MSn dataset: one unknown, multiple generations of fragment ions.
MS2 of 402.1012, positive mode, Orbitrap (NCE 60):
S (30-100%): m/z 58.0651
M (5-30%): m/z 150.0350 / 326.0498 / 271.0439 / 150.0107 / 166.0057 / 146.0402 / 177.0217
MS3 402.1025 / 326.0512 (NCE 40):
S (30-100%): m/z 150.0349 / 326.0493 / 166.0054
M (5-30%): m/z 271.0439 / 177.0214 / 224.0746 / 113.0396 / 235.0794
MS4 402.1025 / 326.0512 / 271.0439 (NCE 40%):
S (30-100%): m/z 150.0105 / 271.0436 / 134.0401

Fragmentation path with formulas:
C20H18ClFN3O3+, minus C3H8O2 gives C17H10ClFN3O+, minus C2HNO gives C15H9ClFN2+
State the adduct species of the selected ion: [M+H]+. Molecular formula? C20H17ClFN3O3. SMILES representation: CC(CO)NC(=O)c1cc(-c2ccc(Cl)cc2)nn(-c2cccc(F)c2)c1=O.
